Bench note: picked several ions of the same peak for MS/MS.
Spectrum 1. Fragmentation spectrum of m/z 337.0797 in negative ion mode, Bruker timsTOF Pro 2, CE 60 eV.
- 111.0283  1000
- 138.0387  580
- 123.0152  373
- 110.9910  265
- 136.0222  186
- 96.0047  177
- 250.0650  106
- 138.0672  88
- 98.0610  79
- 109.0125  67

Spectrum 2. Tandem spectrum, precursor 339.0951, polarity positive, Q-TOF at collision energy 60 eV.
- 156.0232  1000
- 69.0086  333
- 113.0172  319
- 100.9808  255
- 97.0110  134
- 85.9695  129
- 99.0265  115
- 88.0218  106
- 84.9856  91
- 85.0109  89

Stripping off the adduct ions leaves 338.0870 from 337.0797 as [M-H]-; 338.0878 from 339.0951 as [M+H]+.
formula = C14H18N4O2S2
fragments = from the [M-H]- precursor, 138.0387 C7H8NS-, 136.0222 C7H6NS-, 123.0152 C6H5NS-, 111.0283 C6H7S-, 110.9910 C5H3OS-
smiles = CCc1nnc(NC(=O)N2CC(C)OC(c3ccsc3)C2)s1
